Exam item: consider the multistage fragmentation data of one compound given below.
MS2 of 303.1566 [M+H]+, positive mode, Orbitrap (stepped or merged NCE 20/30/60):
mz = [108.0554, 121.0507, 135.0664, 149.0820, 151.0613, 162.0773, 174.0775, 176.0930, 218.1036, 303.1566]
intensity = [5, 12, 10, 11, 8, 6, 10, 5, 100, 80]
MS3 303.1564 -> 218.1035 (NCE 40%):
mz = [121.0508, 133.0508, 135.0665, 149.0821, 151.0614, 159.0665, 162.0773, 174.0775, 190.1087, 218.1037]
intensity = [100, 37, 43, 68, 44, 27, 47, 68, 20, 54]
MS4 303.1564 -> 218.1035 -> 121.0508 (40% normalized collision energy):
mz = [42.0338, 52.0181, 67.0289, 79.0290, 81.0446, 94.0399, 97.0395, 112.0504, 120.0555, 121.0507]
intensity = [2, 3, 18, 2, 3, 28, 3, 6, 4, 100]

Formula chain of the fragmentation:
C14H19N6O2+ -(C4H7NO)-> C10H12N5O+ -(C5H7NO)-> C5H5N4+
1. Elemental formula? C14H18N6O2
2. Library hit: N-cyclopropyl-4-{3-methyl-[1,2,4]triazolo[4,3-a]pyrazin-8-yl}morpholine-2-carboxamide
3. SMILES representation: Cc1nnc2c(N3CCOC(C(=O)NC4CC4)C3)nccn12
